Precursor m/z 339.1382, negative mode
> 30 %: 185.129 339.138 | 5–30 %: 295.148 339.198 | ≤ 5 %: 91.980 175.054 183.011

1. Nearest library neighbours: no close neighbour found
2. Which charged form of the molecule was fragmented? [M-H]-
3. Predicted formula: C16H24N2O4S
4. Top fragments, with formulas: 295.148 C15H23N2O2S-; 185.129 C9H17N2O2-
5. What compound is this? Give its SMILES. CCCC(C(=O)O)N1CCN(S(=O)(=O)Cc2ccccc2)CC1
6. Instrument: Bruker timsTOF Pro 2
7. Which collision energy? 20/40/60 eV combined
8. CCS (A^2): 188.4
